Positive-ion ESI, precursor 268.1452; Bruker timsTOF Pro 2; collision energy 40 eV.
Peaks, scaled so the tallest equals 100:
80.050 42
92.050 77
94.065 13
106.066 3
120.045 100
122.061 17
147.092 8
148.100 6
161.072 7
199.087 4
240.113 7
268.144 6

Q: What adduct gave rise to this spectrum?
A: [M+H]+
Q: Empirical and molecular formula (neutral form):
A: C16H17N3O
Q: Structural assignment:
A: Cc1ccc(C(=O)N2CCCC2c2ccncc2)cn1
